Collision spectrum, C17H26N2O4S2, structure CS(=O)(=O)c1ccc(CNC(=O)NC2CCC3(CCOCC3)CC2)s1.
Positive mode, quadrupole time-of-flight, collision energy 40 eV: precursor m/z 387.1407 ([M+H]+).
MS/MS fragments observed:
MEDIUM, 5-30%: 93.071	107.086	109.102	112.022	135.117	162.989
STRONG, above 30% of base peak: 113.006	174.989
